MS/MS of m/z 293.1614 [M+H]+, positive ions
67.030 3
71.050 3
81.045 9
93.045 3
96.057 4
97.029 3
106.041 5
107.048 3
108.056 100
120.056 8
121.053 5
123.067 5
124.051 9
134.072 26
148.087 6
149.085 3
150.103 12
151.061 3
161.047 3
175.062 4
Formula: C14H20N4O3
Fragments: 175.062 C8H7N4O+; 161.047 C7H5N4O+; 123.067 C5H7N4+; 81.045 C4H5N2+; 71.050 C4H7O+
Groups: methoxy; pyrazole
Smiles: COC1(c2nc(-c3cn(C)nc3C(C)C)no2)CCOC1
Instrument: Bruker timsTOF Pro 2
Collision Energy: 60 eV
Ccs: 176.8
